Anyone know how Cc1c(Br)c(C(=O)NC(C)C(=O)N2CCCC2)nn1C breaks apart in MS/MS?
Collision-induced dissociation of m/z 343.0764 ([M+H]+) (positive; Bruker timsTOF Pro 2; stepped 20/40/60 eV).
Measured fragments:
strong (>30%): 200.9663 244.0083
medium (5-30%): 72.0815 272.0037
weak (<5%): 98.0969 131.9446
Collision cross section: 173.4
